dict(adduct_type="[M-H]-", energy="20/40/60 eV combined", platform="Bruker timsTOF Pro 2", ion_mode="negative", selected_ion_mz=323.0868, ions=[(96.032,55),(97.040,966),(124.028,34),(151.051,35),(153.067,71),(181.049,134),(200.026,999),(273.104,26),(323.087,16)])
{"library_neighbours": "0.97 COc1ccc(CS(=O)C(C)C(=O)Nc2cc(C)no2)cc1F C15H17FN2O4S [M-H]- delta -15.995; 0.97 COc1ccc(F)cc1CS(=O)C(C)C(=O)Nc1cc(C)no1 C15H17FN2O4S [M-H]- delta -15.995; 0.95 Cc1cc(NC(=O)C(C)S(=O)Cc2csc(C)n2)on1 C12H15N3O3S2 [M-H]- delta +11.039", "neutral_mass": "324.0944", "candidate_formulas": "C15H17FN2O3S (-1.0 ppm), C8H20ClF2N4O3P (+3.4 ppm), C10H20N4O4S2 (+4.6 ppm), C11H21N2O5PS (+9.9 ppm); 74 CHNOPSFCl formulas within 10 ppm", "formula": "C15H17FN2O3S", "fragments": "200.026 C7H8N2O3S-, 181.049 C10H10FS-, 97.040 C4H5N2O-", "smiles": "Cc1cc(NC(=O)C(C)S(=O)Cc2ccc(C)c(F)c2)on1"}
